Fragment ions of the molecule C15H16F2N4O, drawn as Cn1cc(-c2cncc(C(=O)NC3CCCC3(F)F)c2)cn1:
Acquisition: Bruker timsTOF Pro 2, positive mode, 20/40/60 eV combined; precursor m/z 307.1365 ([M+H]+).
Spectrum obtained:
131.0612 = 3%,
144.0570 = 2%,
158.0720 = 14%,
159.0794 = 13%,
160.0872 = 6%,
186.0667 = 4%,
188.0822 = 3%,
203.0931 = 13%,
239.0933 = 3%,
267.1245 = 13%,
287.1306 = 5%,
307.1372 = 100%
